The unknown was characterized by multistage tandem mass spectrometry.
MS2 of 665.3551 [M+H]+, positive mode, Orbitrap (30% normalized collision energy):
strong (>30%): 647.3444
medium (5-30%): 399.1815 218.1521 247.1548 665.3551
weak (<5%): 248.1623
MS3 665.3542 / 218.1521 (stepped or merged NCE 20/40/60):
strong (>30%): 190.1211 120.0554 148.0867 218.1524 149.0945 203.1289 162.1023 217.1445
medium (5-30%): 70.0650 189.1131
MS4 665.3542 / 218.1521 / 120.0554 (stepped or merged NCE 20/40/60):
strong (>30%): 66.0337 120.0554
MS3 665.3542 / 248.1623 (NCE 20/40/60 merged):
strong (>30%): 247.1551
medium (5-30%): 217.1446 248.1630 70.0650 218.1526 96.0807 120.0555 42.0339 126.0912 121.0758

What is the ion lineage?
C37H45N8O4+, minus C25H27N4O4 gives C12H18N4+, minus C6H12N gives C6H6N3+
Candidate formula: C37H44N8O4
Canonical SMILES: CC1CN(C2COC2)CCN1c1ccc(Nc2cc(-c3ccnc(N4CCn5c(cc6c5CC(C)(C)C6)C4=O)c3CO)cn(C)c2=O)nc1
Identify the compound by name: Fenebrutinib
